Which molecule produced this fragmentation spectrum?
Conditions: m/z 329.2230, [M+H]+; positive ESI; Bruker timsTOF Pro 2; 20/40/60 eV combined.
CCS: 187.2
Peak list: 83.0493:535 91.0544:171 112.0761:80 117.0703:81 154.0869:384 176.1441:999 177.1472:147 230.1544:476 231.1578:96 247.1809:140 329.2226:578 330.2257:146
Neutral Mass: 328.2151
Formula: C20H28N2O2
Groups: amide, benzene ring
Name: 2-methyl-N-[3-oxo-3-(4-phenylazepan-1-yl)propyl]cyclopropane-1-carboxamide
Smiles: CC1CC1C(=O)NCCC(=O)N1CCCC(c2ccccc2)CC1
